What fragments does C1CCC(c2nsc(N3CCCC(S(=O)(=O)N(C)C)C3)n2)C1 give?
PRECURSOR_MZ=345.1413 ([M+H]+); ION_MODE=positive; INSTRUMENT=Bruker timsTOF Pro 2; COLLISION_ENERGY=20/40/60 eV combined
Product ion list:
mz | Height [%] | Annotation
82.0659 | 3 | C5H8N+
87.0020 | 2 | C2H3N2S+
108.0688 | 5 | 
109.0765 | 9 | 
114.0378 | 13 | C5H8NS+
128.0534 | 6 | C6H10NS+
141.0485 | 15 | C6H9N2S+
143.0642 | 2 | C6H11N2S+
182.0752 | 16 | C8H12N3S+
196.0909 | 2 | C9H14N3S+
208.0910 | 4 | C10H14N3S+
236.1223 | 59 | C12H18N3S+
300.0843 | 6 | C12H18N3O2S2+
345.1433 | 100 | C14H25N4O2S2+
